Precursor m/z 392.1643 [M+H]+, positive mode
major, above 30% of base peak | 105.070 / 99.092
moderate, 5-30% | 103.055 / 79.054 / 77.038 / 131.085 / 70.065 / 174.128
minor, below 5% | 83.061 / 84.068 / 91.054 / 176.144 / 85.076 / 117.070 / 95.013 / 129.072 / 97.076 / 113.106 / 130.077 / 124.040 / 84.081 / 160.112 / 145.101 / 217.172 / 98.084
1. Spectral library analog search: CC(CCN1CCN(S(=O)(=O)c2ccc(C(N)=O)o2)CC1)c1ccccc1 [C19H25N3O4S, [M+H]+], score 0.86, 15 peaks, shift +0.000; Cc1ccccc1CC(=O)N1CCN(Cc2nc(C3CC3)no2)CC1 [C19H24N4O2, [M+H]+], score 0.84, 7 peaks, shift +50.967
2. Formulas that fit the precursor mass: C19H25N3O4S (+1.1 ppm), C22H22ClN5 (+1.7 ppm), C17H27F2N3OS2 (+1.7 ppm), C16H26FN3O5S (-1.8 ppm), C15H26F4NO4P (+8.9 ppm); 106 CHNOPSFCl formulas within 10 ppm
3. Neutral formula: C19H25N3O4S
4. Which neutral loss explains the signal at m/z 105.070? C11H17N3O4S
5. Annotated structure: Cc1ccccc1CCCN1CCN(S(=O)(=O)c2ccc(C(N)=O)o2)CC1
6. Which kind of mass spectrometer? Bruker timsTOF Pro 2
7. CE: 60 eV
8. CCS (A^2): 186.4
